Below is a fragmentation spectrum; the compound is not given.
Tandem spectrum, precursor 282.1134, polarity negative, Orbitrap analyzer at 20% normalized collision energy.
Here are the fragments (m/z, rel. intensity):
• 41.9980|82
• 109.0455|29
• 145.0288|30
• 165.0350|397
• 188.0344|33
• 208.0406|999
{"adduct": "[M-H]-", "formula": "C14H18FNO4", "smiles": "CC(C)(C)OC(=O)NC(Cc1ccccc1F)C(=O)O"}
